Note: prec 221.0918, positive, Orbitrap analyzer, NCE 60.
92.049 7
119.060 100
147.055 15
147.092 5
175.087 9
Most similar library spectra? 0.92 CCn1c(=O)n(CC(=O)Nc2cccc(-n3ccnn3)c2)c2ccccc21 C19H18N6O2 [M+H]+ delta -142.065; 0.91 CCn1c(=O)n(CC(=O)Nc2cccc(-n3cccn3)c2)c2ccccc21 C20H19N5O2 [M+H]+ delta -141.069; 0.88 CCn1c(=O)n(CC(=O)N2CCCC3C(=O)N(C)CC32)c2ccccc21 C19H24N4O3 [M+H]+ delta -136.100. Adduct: [M+H]+. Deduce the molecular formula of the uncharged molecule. C11H12N2O3. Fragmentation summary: 175.087 C10H11N2O+, 147.092 C9H11N2+, 147.055 C8H7N2O+, 119.060 C7H7N2+. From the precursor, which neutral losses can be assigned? CH2O2 (formic acid (or H2O + CO)) to 175.087. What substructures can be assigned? carboxylic acid; benzene ring; imidazole. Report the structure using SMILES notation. CCn1c(=O)n(CC(=O)O)c2ccccc21.
